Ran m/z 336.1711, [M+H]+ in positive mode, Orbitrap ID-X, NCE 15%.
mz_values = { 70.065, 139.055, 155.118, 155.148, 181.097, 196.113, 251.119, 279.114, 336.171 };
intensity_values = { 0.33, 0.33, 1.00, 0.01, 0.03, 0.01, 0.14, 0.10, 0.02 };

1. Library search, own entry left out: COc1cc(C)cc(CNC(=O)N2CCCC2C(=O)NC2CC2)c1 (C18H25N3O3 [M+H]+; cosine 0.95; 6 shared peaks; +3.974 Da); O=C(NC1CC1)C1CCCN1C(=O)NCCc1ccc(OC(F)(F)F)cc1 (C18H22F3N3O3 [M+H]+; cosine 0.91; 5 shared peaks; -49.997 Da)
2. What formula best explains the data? C17H22FN3O3
3. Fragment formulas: 279.114 C14H16FN2O3+; 251.119 C13H16FN2O2+; 155.118 C8H15N2O+; 139.055 C8H8FO+; 70.065 C4H8N+
4. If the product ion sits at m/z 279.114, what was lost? C3H7N
5. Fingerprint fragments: 70.065 = pyrrolinium (proline/pyrrolidine immonium)
6. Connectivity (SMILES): COc1ccc(CNC(=O)N2CCCC2C(=O)NC2CC2)cc1F
